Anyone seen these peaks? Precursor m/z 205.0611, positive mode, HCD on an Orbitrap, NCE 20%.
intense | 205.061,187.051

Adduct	[M+H]+
Candidate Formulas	C10H8N2O3 (+1.6 ppm), C7H9FN2O4 (-4.0 ppm), C7H12ClF3O (+4.6 ppm); 5 CHNOPSFCl formulas within 5 ppm
Formula	C10H8N2O3
Fragments	187.051 C10H7N2O2+
Neutral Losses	H2O (water) to 187.051
Smiles	O=C(O)c1cc(-n2ccnc2)ccc1O
